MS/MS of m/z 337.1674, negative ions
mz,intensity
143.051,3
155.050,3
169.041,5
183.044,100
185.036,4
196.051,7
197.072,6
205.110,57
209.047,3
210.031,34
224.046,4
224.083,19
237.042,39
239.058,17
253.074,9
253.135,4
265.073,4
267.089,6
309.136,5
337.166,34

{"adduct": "[M-H]-", "candidate_formulas": "C19H22N4O2 (+1.2 ppm), C14H25F3N4S (-1.6 ppm), C15H30O6S (-4.8 ppm), C15H28ClFN2O3 (-7.6 ppm); 39 CHNOPSFCl formulas within 10 ppm", "formula": "C19H22N4O2", "fragments": "239.058 C12H7N4O2-; 237.042 C12H5N4O2-; 210.031 C11H4N3O2-", "groups": "amide, benzene ring, pyrazole, pyrimidine", "smiles": "CC(C)CCN(C(=O)c1c[nH]n2c1nc(=O)c1ccccc12)C1CC1", "instrument": "Bruker timsTOF Pro 2", "collision_energy": "40 eV", "ccs": "182.4"}
